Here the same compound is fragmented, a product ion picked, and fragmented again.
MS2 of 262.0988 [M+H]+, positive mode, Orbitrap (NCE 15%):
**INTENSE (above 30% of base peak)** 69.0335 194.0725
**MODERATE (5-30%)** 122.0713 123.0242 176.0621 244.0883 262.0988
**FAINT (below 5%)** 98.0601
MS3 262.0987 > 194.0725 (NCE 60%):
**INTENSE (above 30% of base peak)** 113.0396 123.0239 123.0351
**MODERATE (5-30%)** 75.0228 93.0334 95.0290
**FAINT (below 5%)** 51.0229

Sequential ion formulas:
C13H13FN3O2+ -(C4H4O)-> C9H9FN3O+
1. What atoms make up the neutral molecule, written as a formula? C13H12FN3O2
2. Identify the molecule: N-{[5-(4-fluorophenyl)-1,2,4-oxadiazol-3-yl]methyl}cyclopropanecarboxamide
3. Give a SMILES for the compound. O=C(NCc1noc(-c2ccc(F)cc2)n1)C1CC1
